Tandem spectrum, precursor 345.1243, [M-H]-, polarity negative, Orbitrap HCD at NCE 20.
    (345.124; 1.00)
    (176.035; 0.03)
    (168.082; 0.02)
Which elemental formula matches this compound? C21H18N2O3. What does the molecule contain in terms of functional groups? amide; carbamate; benzene ring. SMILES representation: c1ccccc1N(C(=O)Oc1cccc(NC(C)=O)c1)c1ccccc1. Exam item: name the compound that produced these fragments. 3-(acetylamino)phenyl diphenylcarbamate.
